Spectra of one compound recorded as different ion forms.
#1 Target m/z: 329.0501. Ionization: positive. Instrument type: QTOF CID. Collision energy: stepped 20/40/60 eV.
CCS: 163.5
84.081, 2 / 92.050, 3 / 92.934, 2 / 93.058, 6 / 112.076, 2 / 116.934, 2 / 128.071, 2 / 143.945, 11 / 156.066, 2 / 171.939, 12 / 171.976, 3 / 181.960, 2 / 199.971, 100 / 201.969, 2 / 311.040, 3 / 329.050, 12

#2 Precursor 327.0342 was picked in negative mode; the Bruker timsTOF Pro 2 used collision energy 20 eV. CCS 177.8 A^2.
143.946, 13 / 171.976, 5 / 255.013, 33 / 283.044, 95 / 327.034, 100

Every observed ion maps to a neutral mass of 328.0428 from 329.0501 as [M+H]+, 328.0415 from 327.0342 as [M-H]-.
{"formula": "C13H17BrN2O3", "fragments": "from the [M+H]+ precursor, 199.971 C7H7BrNO+, 171.939 C5H3BrNO+, 143.945 C4H3BrN+, 93.058 C6H7N+", "smiles": "CCn1cc(Br)cc1C(=O)N1CCCC(C(=O)O)C1"}
